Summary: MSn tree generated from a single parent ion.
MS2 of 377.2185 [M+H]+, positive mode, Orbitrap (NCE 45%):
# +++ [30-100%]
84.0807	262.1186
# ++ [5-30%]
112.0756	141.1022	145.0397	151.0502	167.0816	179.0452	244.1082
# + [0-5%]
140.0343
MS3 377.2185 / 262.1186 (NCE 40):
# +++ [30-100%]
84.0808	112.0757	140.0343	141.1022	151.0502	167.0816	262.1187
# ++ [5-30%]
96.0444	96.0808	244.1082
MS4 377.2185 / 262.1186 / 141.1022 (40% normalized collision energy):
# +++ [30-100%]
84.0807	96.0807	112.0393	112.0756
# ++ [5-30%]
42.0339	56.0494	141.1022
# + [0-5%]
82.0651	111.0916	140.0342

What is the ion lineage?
C19H29N4O4+, minus C6H13NO gives C13H16N3O3+, minus C6H3NO2 gives C7H13N2O+
Formula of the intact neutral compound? C19H28N4O4
Enter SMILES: CC1CN(CC2CCCN2C(=O)CNC(=O)c2ncccc2O)CC(C)O1
